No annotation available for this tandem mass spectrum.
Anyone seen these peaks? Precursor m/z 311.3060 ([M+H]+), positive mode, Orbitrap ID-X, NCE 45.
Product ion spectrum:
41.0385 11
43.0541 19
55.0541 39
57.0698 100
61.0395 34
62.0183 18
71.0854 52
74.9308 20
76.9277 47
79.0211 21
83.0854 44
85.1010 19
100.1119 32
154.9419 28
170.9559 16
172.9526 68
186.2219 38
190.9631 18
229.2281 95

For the [M+H]+ case the neutral comes to 311.3060 - 1.0073 = 310.2987 Da.
Nothing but C19H38N2O fits inside 5 ppm (+1.0 ppm off, RDBE 2).
Which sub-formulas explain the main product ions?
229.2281 C13H29N2O+, loss of C6H10
83.0854 C6H11+, loss of C13H28N2O
71.0854 C5H11+, loss of C14H28N2O
57.0698 C4H9+, loss of C15H30N2O; butyl cation
55.0541 C4H7+, loss of C15H32N2O
Assign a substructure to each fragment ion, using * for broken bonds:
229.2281 *NC(=O)NCCCCCCCCCCCC
83.0854 *C1CCCCC1
71.0854 *CCCCC
57.0698 *CCCC
Ontology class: Organic carbonic acids and derivatives / Ureas
Solution: 1-cyclohexyl-3-dodecylurea (C19H38N2O), SMILES CCCCCCCCCCCCNC(=O)NC1CCCCC1.
